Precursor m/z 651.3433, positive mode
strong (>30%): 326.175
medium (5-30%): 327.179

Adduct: [2M+H]+
Formula: C20H23NO3
Instrument: Bruker timsTOF Pro 2
Collision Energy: 20 eV
Ccs: 242.8
